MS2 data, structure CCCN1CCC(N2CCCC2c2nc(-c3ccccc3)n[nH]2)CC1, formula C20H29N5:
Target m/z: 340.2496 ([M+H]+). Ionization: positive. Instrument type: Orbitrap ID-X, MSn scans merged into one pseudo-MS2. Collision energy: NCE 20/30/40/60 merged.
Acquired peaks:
340.2499 492 C20H30N5+
195.1858 246 C12H23N2+
126.1276 999 C8H16N+
124.1119 226 C8H14N+
110.0963 133 C7H12N+
98.0962 233 C6H12N+
84.0805 108 C5H10N+
55.0541 300 C4H7+
